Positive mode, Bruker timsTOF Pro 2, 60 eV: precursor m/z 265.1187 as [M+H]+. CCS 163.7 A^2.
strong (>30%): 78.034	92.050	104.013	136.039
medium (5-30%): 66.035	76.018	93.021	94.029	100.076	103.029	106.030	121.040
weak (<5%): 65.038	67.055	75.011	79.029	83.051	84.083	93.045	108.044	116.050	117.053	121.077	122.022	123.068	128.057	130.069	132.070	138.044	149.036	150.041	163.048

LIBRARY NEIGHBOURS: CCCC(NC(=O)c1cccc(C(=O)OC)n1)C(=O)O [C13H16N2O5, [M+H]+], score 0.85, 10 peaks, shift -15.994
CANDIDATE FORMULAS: C13H16N2O4 (+1.6 ppm), C10H17FN2O5 (-2.8 ppm), C12H19F2O2P (+8.9 ppm); 17 CHNOPSFCl formulas within 10 ppm
FORMULA: C13H16N2O4
FRAGMENTS: 136.039 C7H6NO2+, 92.050 C6H6N+, 78.034 C5H4N+
SMILES: c1ccc(C(=O)NC2CCOCC2)nc1C(=O)OC
